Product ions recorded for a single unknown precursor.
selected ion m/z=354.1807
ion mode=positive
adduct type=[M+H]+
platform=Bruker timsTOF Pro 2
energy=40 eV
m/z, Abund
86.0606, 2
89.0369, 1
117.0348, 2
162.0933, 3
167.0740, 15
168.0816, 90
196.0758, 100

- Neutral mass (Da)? 353.1739
- PRECURSOR_FORMULA: C20H24N3O3+
- MS2 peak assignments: 196.0758 C13H10NO+, 168.0816 C12H10N+, 167.0740 C12H9N+
- Calculated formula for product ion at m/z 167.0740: C12H9N+
- What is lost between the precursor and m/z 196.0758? C7H14N2O2
- Molecular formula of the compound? C20H23N3O3
- Note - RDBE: 11
- Functional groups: amide; methoxy; aniline nitrogen; benzene ring; pyrrolidine
- Assigned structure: COCC1(C(N)=O)CCCN1C(=O)c1cccc(Nc2ccccc2)c1
- Proposed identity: 2-(methoxymethyl)-1-[3-(phenylamino)benzoyl]pyrrolidine-2-carboxamide
